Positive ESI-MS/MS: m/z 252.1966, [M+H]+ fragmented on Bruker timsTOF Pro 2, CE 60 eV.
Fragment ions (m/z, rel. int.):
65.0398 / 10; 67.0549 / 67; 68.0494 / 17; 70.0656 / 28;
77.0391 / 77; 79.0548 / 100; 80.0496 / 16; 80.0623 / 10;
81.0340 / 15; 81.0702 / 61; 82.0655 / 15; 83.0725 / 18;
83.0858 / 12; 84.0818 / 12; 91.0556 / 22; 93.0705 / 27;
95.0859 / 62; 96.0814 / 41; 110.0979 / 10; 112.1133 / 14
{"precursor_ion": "C15H26NO2+", "fragments": "79.0548 C6H7+, 77.0391 C6H5+, 67.0549 C5H7+", "formula": "C15H25NO2", "rdbe": "4", "smiles": "CC(O)C1CCN(C(=O)CC2=CCCCC2)CC1"}
